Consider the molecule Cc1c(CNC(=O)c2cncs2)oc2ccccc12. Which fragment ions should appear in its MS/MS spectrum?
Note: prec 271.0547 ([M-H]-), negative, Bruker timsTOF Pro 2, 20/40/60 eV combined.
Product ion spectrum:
MAJOR: 83.990. MODERATE: 103.056; 131.049; 186.055; 271.054.
